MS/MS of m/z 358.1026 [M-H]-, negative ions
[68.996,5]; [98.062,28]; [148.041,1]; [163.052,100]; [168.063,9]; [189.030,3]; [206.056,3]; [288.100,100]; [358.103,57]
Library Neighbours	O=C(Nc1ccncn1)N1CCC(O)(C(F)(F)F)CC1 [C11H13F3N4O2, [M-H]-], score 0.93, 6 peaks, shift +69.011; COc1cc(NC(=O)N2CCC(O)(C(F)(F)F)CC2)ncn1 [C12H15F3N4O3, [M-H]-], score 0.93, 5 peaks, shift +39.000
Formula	C15H16F3N3O4
Precursor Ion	C15H15F3N3O4-
Smiles	Cc1occc1-c1cc(NC(=O)N2CCC(O)(C(F)(F)F)CC2)no1
Instrument	Bruker timsTOF Pro 2
Collision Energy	20 eV
Ccs	185.3
